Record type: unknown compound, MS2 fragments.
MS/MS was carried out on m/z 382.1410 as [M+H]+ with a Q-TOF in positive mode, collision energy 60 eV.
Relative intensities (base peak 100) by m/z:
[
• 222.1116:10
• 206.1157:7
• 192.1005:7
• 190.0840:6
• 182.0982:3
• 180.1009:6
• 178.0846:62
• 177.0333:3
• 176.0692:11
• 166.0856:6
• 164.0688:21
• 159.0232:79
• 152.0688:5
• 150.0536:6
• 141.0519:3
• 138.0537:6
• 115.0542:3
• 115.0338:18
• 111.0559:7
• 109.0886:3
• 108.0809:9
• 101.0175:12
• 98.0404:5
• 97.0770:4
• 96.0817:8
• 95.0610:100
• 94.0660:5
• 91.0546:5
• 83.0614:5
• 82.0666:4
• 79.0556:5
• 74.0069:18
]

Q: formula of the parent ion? C15H23F3N3O3S+
Peak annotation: 206.1157 C10H15F3N+; 192.1005 C9H13F3N+; 178.0846 C8H11F3N+; 176.0692 C8H9F3N+; 164.0688 C7H9F3N+; 108.0809 C7H10N+; 96.0817 C6H10N+; 74.0069 C2H4NS+
Lost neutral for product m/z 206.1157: C5H8N2O3S
MolecularFormula: C15H22F3N3O3S
Proposed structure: Cc1nc(S(=O)(=O)N2CCC(C(F)(F)F)C3(CCOCC3)C2)cn1C
